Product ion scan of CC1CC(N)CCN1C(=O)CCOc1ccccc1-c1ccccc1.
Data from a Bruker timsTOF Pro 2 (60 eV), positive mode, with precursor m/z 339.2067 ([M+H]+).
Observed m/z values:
strong (>30%): 98.097 [C6H12N+] 152.062 [C12H8+] 153.071 [C12H9+] 155.086 [C12H11+] 165.071 [C13H9+]
medium (5-30%): 81.071 [C6H9+] 84.045 [C4H6NO+] 99.056 [C4H7N2O+] 115.055 127.055 128.062 129.071 141.071 [C11H9+] 151.055 [C12H7+] 178.079 [C14H10+] 181.065 [C13H9O+] 183.081 [C13H11O+] 197.061
weak (<5%): 96.081 [C6H10N+] 164.063 [C13H8+]
Ion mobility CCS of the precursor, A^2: 178.9
